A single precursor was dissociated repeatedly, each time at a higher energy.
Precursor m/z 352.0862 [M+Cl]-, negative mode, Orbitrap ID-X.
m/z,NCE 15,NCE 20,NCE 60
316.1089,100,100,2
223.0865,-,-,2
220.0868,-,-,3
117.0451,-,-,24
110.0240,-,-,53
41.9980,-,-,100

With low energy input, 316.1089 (C19H14N3O2-) is the prominent product ion; with high energy input, 41.9980 (CNO-) is.
Question: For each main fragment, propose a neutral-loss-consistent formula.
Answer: 316.1089 C19H14N3O2-, 41.9980 CNO-
Question: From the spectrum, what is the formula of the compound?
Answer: C19H15N3O2
Question: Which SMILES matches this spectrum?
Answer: N(C(=O)c1ccco1)C(c1ccccc1)c1nc2ccccc2[nH]1
